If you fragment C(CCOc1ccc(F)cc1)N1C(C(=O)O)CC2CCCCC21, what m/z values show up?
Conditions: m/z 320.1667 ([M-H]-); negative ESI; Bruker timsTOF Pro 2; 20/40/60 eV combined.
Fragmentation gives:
# Mass,INTENSITY (%),Ion
91.019,5,C6H3O-
111.025,100,C6H4FO-
208.134,25,C12H18NO2-
320.168,13,C18H23FNO3-
